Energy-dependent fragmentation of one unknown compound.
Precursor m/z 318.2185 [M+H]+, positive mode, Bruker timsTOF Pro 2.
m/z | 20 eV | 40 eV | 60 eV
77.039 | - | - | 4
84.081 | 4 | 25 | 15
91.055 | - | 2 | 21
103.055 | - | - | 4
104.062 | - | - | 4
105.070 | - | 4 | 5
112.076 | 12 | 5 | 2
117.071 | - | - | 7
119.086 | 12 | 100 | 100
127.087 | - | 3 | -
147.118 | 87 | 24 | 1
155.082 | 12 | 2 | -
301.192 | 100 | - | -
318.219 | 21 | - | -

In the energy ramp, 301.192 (C18H25N2O2+) starts as the base peak and 119.086 (C9H11+) ends as it.
fragments	301.192 C18H25N2O2+; 155.082 C7H11N2O2+; 147.118 C11H15+; 119.086 C9H11+; 112.076 C6H10NO+; 91.055 C7H7+; 84.081 C5H10N+
formula	C18H27N3O2
smiles	Cc1ccc(CC(C)NC(=O)C2CCCN(C(N)=O)C2)c(C)c1
